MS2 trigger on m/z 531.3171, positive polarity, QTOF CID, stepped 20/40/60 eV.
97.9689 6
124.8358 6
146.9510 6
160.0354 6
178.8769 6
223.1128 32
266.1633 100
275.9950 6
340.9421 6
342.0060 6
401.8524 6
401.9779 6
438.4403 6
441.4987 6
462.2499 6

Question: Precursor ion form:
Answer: [2M+H]+
Question: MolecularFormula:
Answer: C12H19N5O2
Question: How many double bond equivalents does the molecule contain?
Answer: 6
